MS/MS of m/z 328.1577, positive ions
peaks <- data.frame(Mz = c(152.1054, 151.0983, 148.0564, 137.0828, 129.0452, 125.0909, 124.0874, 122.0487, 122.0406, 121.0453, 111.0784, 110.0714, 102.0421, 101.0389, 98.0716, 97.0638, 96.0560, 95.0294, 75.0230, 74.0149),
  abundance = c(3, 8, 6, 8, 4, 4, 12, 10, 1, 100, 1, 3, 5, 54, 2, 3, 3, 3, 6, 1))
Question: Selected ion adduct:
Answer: [M+H]+
Question: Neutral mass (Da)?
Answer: 327.1495
Question: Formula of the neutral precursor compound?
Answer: C17H18FN5O
Question: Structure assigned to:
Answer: 4-({3-ethyl-5H,6H,7H,8H-[1,2,4]triazolo[4,3-a]pyrazin-7-yl}methyl)-2-(4-fluorophenyl)-1,3-oxazole
Question: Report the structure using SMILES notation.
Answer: Fc1ccc(-c2nc(CN3CCn4c(CC)nnc4C3)co2)cc1
Question: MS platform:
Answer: Bruker timsTOF Pro 2
Question: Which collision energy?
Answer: 60 eV
Question: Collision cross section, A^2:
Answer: 171.0
